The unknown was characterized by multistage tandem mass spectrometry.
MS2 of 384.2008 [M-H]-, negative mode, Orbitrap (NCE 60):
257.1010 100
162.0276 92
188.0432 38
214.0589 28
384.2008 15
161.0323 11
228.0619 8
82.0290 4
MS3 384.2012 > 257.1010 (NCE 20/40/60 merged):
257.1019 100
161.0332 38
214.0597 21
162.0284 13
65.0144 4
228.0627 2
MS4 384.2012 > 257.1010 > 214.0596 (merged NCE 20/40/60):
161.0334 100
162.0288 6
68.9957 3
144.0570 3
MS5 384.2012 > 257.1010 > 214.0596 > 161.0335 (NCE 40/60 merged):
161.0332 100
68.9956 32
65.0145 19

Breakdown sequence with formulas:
C18H25F3N5O- -(C7H13NO)-> C11H12F3N4- -(C2H5N)-> C9H7F3N3- -(C3H3N)-> C6H4F3N2-
Q: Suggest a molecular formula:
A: C18H26F3N5O
Q: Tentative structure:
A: O=C(CN1CCC(Nc2cc(C(F)(F)F)ncn2)CC1)N1CCCCCC1
